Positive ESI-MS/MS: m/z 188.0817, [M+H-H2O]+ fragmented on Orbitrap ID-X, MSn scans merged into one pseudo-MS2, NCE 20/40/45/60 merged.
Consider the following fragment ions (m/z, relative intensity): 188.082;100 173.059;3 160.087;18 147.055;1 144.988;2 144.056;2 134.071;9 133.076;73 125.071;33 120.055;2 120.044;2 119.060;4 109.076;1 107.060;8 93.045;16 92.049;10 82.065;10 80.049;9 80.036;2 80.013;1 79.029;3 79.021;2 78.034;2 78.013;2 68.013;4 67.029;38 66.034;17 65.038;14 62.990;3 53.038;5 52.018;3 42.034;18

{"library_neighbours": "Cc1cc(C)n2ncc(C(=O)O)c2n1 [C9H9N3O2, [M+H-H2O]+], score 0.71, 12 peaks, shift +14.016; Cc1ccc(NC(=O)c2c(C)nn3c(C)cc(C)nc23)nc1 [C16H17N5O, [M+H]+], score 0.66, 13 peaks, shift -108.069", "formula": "C10H11N3O2", "groups": "carboxylic acid; pyrazole; pyrimidine", "name": "2,5,7-trimethylpyrazolo[1,5-a]pyrimidine-3-carboxylic acid", "smiles": "Cc1cc(C)n2nc(C)c(C(=O)O)c2n1"}
